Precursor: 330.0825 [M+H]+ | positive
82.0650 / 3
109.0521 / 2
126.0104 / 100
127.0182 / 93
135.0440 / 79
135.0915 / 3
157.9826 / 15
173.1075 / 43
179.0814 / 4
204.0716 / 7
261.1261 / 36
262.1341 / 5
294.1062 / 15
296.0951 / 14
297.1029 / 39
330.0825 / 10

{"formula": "C17H16ClN3S", "precursor_ion": "C17H17ClN3S+", "fragments": "294.1062 C17H16N3S+, 173.1075 C11H13N2+, 157.9826 C6H5ClNS+, 127.0182 C6H6ClN+, 126.0104 C6H5ClN+", "smiles": "N#Cc1cc2c(nc1SCc1ccc(Cl)nc1)CCCCC2", "instrument": "Orbitrap ID-X", "collision_energy": "NCE 45"}
